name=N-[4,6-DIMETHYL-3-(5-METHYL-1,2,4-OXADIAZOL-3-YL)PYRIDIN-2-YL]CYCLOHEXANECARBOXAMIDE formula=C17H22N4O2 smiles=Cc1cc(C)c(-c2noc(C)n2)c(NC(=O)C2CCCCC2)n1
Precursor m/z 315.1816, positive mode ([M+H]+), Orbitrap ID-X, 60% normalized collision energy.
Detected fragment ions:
55.0540 99 C4H7+
83.0852 100 C6H11+
91.0541 4 C7H7+
163.0978 72 C8H11N4+
187.0977 2 C10H11N4+
205.1087 4 C10H13N4O+
